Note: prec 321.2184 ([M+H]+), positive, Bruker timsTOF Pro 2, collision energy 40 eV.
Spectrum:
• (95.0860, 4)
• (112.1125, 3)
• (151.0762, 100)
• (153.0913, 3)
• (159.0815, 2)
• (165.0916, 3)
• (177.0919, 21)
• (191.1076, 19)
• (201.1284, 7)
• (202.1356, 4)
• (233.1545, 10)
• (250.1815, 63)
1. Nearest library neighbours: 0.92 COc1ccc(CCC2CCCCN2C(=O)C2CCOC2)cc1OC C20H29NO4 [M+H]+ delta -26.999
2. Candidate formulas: C11H28N8OS (+1.4 ppm), C17H33ClO3 (-2.2 ppm), C18H28N2O3 (+3.5 ppm), C13H29ClN6O (+6.2 ppm), C12H29N6O2P (+6.8 ppm); 16 CHNOPSFCl formulas within 10 ppm
3. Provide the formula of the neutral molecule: C18H28N2O3
4. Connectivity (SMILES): COc1ccc(CCC2CCCCN2C(=O)C(C)N)cc1OC
